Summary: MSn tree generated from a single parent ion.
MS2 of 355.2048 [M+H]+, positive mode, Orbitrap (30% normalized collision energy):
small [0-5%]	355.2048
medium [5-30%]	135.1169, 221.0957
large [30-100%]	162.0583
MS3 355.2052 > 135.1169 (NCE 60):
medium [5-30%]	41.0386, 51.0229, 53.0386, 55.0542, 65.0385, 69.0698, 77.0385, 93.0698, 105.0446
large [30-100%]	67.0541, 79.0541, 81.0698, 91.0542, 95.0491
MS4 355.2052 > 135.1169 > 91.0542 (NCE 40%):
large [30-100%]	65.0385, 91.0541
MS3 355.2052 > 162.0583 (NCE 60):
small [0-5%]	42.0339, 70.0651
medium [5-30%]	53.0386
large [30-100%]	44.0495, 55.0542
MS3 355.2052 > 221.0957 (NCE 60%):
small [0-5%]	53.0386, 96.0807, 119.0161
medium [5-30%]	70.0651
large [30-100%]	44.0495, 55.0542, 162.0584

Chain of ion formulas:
C18H31N2O3S+ -(C8H16N2O3S)-> C10H15+ -(C3H8)-> C7H7+
C18H31N2O3S+ -(C12H19NO)-> C6H12NO2S+
C18H31N2O3S+ -(C10H14)-> C8H17N2O3S+
formula: C18H30N2O3S
smiles: CN(CC(=O)N(C)C1C2CC3CC(C2)CC1C3)C1CCS(=O)(=O)C1
